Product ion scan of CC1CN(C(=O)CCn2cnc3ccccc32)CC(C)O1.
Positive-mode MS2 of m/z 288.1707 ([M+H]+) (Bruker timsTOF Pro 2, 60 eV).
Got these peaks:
70.0653 = 5 "C4H8N+", 81.0576 = 5 "C5H7N+", 84.0446 = 100 "C4H6NO+", 84.0809 = 15 "C5H10N+", 94.0645 = 5 "C6H8N+", 96.0808 = 8 "C6H10N+", 98.0967 = 15 "C6H12N+", 114.0913 = 13 "C6H12NO+", 117.0457 = 5 "C7H5N2+", 119.0612 = 10 "C7H7N2+", 124.1133 = 5 "C8H14N+", 142.0863 = 10 "C7H12NO2+", 142.1228 = 24 "C8H16NO+", 145.0394 = 6, 170.1178 = 14 "C9H16NO2+"
